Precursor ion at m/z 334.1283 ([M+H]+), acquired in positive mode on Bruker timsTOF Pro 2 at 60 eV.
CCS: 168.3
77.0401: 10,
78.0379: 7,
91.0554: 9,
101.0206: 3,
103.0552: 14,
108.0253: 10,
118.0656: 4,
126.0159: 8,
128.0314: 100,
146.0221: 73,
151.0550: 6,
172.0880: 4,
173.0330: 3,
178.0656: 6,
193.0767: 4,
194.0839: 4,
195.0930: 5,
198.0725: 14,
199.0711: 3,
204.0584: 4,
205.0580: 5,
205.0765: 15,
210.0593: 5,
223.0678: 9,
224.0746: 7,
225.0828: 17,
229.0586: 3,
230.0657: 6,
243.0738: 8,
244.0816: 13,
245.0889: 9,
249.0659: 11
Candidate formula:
C16H14F3N5
Which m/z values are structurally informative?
91.0554 = benzyl/tropylium, 77.0401 = phenyl
Q: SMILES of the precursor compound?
n1cncn1Cc1cccc(CNc2ncccc2C(F)(F)F)c1
